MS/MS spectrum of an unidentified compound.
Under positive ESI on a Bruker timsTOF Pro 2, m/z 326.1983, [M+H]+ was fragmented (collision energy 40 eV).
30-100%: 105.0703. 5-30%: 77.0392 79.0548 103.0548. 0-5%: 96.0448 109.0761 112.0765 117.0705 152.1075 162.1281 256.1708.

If [M+H]+ is correct, the neutral compound is 326.1983 - 1.0073 = 325.1910 Da.
Formula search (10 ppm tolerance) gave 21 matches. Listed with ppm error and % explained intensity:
C15H24FN5O2 -1.2 ppm, 100%
C18H23N5O +2.3 ppm, 100%
C16H28N3O2P -2.7 ppm, 100%
C17H28ClN3O -3.3 ppm, 98%
C15H27N5OS -8.0 ppm, 98%
Coverage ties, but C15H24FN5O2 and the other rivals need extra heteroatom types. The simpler C18H23N5O is right (+2.3 ppm; RDBE 10).
Annotated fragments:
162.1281 C11H16N+, loss of C7H8N4O
105.0703 C8H9+, loss of C10H15N5O
103.0548 C8H7+, loss of C10H17N5O
79.0548 C6H7+, loss of C12H17N5O
77.0392 C6H5+, loss of C12H19N5O; phenyl
Fragment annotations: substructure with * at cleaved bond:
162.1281 *N(CCc1ccccc1)C1CC1
105.0703 *CCc1ccccc1
103.0548 *CCc1ccccc1
79.0548 *c1ccccc1
Final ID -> O=C(C1CCc2nnnn2CC1)N(CCc1ccccc1)C1CC1 | C18H23N5O
